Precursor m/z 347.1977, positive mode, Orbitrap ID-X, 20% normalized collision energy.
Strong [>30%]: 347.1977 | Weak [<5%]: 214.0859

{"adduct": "[M+H]+", "formula": "C20H22N6"}
